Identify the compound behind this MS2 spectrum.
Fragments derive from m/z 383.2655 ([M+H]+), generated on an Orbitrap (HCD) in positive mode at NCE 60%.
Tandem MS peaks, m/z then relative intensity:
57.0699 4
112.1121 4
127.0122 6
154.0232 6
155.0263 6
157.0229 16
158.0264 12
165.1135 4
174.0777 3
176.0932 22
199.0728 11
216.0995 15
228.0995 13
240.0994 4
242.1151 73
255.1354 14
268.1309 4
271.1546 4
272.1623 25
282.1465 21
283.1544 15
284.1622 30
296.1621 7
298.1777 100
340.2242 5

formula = C20H30N8
groups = secondary amine; aniline nitrogen; piperazine; pyrazole; pyrimidine
name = spastazoline
smiles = N(c1cc(C(C)(C)C)[nH]n1)c1nc(N2CCNC(C(C)C)C2)nc2[nH]ccc12
